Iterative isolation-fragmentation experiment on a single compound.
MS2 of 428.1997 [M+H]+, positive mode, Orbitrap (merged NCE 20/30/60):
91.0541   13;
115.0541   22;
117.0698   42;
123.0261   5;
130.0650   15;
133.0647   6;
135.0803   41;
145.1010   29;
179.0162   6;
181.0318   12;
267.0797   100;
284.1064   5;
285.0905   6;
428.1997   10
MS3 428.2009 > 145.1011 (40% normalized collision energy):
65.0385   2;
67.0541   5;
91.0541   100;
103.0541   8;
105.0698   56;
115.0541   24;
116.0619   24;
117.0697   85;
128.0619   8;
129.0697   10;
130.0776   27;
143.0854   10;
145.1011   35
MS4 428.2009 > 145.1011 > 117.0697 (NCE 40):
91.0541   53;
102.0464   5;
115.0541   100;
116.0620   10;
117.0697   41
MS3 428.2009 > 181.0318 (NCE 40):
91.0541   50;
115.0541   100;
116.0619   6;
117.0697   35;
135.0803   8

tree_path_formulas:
C23H30N3O3S+ -(C12H17N3O3S)-> C11H13+ -(C2H4)-> C9H9+
C23H30N3O3S+ -(C14H21N3O)-> C9H9O2S+
Assigned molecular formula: C23H29N3O3S. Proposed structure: CN(C)S(=O)(=O)c1cccc2c1CCN(C(=O)NCC1(Cc3ccccc3)CC1)C2.
